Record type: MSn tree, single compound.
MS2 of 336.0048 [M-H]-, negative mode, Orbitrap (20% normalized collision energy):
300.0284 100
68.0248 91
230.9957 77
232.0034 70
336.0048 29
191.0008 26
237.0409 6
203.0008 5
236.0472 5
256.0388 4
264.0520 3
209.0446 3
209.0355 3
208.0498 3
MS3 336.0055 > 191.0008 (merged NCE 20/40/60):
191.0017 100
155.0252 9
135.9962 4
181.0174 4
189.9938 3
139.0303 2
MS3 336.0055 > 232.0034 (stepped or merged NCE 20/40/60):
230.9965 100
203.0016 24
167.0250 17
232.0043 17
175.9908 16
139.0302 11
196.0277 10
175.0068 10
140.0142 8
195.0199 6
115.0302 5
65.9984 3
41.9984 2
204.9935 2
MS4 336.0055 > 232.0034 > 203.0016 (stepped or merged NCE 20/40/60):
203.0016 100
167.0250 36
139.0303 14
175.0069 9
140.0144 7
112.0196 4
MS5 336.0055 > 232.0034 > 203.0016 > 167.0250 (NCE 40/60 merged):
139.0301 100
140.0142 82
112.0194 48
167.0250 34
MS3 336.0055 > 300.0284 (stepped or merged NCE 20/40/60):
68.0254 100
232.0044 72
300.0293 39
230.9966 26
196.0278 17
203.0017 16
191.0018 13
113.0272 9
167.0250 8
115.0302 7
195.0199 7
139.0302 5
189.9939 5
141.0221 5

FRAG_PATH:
C13H8Cl2N5O2- -(ClH)-> C13H7ClN5O2-
{"formula": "C13H9Cl2N5O2", "smiles": "c1(C(=O)Nn2cnnc2)c(-c2c(Cl)cccc2Cl)noc1C"}
